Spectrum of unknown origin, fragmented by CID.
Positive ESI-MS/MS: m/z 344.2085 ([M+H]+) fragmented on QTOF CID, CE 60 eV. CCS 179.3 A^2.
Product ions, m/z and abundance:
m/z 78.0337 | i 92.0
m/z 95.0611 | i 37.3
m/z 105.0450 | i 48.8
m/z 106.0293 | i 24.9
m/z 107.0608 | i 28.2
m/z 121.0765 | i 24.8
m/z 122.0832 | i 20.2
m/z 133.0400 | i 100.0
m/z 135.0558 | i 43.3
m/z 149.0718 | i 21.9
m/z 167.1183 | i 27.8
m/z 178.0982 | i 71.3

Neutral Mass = 343.2008
Precursor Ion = C18H26N5O2+
Fragments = 178.0982 C9H12N3O+; 167.1183 C9H15N2O+; 135.0558 C7H7N2O+; 133.0400 C7H5N2O+; 107.0608 C6H7N2+; 105.0450 C6H5N2+; 95.0611 C5H7N2+; 78.0337 C5H4N+
Formula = C18H25N5O2
Rdbe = 9
Groups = amide, aniline nitrogen, pyridine, pyrazole
Name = N-ethyl-6-({[(2R,3S)-2-(1-methyl-1H-pyrazol-5-yl)oxan-3-yl]methyl}amino)pyridine-3-carboxamide
Smiles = CCNC(=O)c1ccc(NCC2CCCOC2c2ccnn2C)nc1
